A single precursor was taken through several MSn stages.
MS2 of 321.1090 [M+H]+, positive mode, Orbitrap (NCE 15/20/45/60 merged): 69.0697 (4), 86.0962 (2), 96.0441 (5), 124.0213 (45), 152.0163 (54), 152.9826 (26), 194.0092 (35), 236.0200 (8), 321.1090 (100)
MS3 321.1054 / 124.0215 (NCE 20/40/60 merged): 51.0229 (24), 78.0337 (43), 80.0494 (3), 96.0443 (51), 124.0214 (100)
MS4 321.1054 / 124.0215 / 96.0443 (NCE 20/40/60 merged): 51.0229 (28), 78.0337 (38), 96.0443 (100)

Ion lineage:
C16H21N2OS2+, minus C10H15NOS gives C6H6NS+
{"formula": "C16H20N2OS2", "smiles": "Cc1nc(-c2cccs2)c(CCC(=O)NC2CCCC2)s1"}
